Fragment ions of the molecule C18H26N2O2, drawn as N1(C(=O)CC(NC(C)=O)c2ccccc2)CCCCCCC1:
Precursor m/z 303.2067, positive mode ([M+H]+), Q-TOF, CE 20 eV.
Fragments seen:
[106.066 7] C7H8N+
[112.113 6] C7H14N+
[114.128 55] C7H16N+
[131.050 17] C9H7O+
[140.108 100] C8H14NO+
[148.076 42] C9H10NO+
[156.139 5] C9H18NO+
[190.087 48] C11H12NO2+
[244.171 36] C16H22NO+
[261.197 4] C16H25N2O+
[303.208 63] C18H27N2O2+
Ion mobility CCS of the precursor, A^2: 174.1
